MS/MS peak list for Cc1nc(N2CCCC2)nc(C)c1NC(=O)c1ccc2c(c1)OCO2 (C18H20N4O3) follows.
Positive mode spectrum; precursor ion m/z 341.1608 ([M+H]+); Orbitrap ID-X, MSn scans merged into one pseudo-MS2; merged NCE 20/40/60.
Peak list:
{"peaks": [[341.161,100],[149.023,54],[65.038,48],[204.066,26],[177.077,20],[192.137,20],[219.124,17],[164.106,10],[146.060,10],[121.028,9],[152.118,9],[163.098,8]]}
